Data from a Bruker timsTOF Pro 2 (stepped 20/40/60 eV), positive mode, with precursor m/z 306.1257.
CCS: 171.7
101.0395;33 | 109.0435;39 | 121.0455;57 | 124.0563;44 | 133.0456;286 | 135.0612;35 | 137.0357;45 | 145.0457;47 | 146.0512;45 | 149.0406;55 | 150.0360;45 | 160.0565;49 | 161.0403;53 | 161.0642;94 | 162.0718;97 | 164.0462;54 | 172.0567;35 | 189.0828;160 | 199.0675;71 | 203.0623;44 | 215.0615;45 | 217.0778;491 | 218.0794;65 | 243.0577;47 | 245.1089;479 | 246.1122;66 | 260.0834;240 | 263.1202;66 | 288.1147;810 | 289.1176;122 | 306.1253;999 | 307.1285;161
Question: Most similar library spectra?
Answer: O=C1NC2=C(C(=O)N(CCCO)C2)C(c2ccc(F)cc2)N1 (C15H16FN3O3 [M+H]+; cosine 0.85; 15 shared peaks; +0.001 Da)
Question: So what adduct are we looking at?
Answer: [M+H]+
Question: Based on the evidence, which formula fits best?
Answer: C15H16FN3O3
Question: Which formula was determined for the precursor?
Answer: C15H17FN3O3+
Question: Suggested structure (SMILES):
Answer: O=C1NC2=C(C(=O)N(CCCO)C2)C(c2cccc(F)c2)N1
